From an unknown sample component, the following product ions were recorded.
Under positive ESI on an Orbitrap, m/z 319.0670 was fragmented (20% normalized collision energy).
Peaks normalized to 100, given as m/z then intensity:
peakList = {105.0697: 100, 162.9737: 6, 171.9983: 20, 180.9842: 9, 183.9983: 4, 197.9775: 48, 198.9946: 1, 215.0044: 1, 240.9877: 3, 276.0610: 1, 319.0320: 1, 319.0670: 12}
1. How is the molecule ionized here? [M+H]+
2. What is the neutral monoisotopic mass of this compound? 318.0594
3. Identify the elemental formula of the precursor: C16H16ClN2OS+
4. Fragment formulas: 197.9775 C8H5ClNOS+; 171.9983 C7H7ClNS+; 105.0697 C8H9+
5. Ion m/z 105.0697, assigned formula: C8H9+
6. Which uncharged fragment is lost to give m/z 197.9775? C8H11N
7. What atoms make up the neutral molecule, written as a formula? C16H15ClN2OS
8. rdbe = 10
9. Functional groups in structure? amide; benzene ring; thiophene; aryl chloride
10. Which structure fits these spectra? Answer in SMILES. Cc1ccc(CNC(=O)c2cc3sc(Cl)cc3n2C)cc1
11. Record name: GNF-Pf-3298
